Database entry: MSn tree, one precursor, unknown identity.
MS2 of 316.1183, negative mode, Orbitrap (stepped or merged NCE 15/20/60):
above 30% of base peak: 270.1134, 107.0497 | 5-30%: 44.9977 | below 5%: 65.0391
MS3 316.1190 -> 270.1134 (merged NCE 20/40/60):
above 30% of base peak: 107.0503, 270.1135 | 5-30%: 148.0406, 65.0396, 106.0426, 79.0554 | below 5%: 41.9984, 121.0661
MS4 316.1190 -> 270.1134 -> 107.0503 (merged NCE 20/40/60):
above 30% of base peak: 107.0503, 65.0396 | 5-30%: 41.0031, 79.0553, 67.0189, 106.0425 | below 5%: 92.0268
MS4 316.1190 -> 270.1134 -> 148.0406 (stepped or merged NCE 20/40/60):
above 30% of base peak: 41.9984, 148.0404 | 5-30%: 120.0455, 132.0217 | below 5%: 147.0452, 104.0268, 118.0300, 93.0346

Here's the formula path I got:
C17H18NO5- -(CH2O2)-> C16H16NO3- -(C9H9NO2)-> C7H7O-
C17H18NO5- -(CH2O2)-> C16H16NO3- -(C8H10O)-> C8H6NO2-
adduct	[M+HCOO]-
formula	C16H17NO3
smiles	COc1cccc(CNC(=O)Cc2cccc(O)c2)c1
